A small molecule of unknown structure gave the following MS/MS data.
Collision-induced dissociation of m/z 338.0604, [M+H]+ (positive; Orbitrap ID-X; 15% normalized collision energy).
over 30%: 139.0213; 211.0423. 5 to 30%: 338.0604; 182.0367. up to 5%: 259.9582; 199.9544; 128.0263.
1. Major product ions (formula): 211.0423 C10H11O3S+, 182.0367 C9H9ClNO+, 139.0213 C7H7OS+
2. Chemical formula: C16H16ClNO3S
3. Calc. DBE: 9
4. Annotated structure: Cc1ccc(S(=O)(=O)CCC(=O)Nc2ccc(Cl)cc2)cc1
5. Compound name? N-(4-chlorophenyl)-3-[(4-methylphenyl)sulfonyl]propanamide
